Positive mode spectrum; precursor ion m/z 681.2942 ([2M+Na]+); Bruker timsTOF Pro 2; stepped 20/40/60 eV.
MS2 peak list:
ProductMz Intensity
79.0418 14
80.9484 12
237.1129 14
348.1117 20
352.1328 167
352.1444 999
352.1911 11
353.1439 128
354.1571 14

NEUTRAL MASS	329.1528
FORMULA	C21H19N3O
SMILES	N#Cc1cccc(C(=O)N2CCC(c3cc4ccccc4[nH]3)CC2)c1
NAME	3-[4-(1H-indol-2-yl)piperidine-1-carbonyl]benzonitrile
